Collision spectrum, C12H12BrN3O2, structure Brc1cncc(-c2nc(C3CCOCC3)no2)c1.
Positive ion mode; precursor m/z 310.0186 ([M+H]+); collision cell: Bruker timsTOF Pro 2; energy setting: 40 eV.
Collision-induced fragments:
{"mz": [155.944,156.953,157.960,180.940,182.955,183.940,208.934,225.961],
 "i": [42.7,100.0,26.4,21.4,44.3,12.0,13.4,85.2],
 "ann": ["C5H3BrN+","C5H4BrN+","C5H5BrN+","","","","C7H2BrN2O+","C7H5BrN3O+"]}
